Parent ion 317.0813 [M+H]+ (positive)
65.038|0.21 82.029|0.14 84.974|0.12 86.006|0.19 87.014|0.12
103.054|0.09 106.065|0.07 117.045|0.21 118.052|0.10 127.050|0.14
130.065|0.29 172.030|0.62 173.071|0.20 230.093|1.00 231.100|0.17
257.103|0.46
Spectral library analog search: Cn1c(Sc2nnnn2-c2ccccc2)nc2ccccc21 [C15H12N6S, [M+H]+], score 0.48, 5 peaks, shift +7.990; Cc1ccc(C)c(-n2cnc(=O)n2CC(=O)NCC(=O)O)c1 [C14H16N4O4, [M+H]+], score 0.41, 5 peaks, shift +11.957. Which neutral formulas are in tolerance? C12H14ClFN4O3 (+0.6 ppm), C13H12N6O2S (-0.7 ppm), C12H22ClFO2S2 (+2.0 ppm), C13H9F5N4 (-2.3 ppm); 36 CHNOPSFCl formulas within 5 ppm. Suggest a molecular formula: C13H12N6O2S. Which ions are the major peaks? 172.030 C6H8N2O2S+; 127.050 C5H7N2O2+. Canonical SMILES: Cn1c(Sc2nnnn2-c2ccccc2)cc(=O)n(C)c1=O. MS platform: Orbitrap ID-X, MSn scans merged into one pseudo-MS2. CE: stepped or merged NCE 15/20/40/60.
